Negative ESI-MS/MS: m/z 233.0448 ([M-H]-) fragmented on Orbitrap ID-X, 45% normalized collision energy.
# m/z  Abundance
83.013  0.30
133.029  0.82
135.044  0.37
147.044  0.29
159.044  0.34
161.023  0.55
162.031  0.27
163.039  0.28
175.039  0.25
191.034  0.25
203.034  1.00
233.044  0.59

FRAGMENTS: 203.034 C11H7O4-; 161.023 C9H5O3-; 159.044 C10H7O2-; 135.044 C8H7O2-; 133.029 C8H5O2-
FORMULA: C12H10O5
RDBE: 8
GROUPS: ketone, phenol, alcohol, benzene ring
SMILES: c1(CO)cc(O)cc2oc(=O)c(C(C)=O)cc12
NAME: Armillarisin A
